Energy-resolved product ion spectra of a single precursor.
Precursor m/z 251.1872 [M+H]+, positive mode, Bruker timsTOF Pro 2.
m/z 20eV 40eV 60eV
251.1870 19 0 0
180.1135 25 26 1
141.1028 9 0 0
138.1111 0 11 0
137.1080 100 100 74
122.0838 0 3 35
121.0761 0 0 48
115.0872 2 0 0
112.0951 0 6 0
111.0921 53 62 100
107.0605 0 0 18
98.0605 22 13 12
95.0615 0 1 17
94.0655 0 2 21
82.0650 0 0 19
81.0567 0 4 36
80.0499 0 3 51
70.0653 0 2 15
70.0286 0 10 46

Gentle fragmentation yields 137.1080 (C8H13N2+) as the main ion, while stronger fragmentation makes 111.0921 (C6H11N2+) the main ion.
Fragments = 180.1135 C9H14N3O+; 137.1080 C8H13N2+; 122.0838 C7H10N2+; 121.0761 C7H9N2+; 111.0921 C6H11N2+; 107.0605 C6H7N2+; 98.0605 C5H8NO+; 95.0615 C5H7N2+
Formula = C13H22N4O
Smiles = Cc1nn(C)c(C)c1C(C)NC(=O)N1CCCC1
